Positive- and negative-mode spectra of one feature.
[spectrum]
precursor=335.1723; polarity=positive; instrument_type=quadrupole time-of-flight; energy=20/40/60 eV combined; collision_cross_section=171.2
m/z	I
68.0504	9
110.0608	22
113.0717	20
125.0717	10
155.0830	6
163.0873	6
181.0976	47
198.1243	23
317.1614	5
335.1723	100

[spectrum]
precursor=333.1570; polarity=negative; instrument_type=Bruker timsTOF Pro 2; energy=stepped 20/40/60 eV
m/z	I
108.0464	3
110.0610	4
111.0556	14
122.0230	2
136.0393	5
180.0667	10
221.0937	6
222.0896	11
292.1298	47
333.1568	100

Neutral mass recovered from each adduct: 334.1650 from 335.1723 as [M+H]+, 334.1643 from 333.1570 as [M-H]-.
formula: C16H22N4O4
fragments: from the [M-H]- precursor, 222.0896 C10H12N3O3-, 221.0937 C11H13N2O3-, 180.0667 C9H10NO3-, 136.0393 C7H6NO2-, 111.0556 C5H7N2O-
smiles: CCn1cc(OC2COCC2NC(=O)Cc2c(C)noc2C)cn1
